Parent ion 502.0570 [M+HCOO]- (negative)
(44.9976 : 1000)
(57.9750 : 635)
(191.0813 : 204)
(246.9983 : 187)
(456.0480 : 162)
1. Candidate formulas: C16H22F2NO6PS2 (-1.4 ppm), C22H12FN7S2 (+1.8 ppm), C18H17F2N3O5S2 (+2.2 ppm), C17H13F2N3O10 (+4.2 ppm); 175 CHNOPSFCl formulas within 5 ppm
2. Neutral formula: C18H17F2N3O5S2
3. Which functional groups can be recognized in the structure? alcohol; methoxy; sulfonamide; benzene ring; aryl fluoride
4. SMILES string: COc1ccc(CN(c2ncns2)S(=O)(=O)c2cc(F)c(CO)cc2F)c(OC)c1
5. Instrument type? Orbitrap ID-X
6. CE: 20% (normalized)
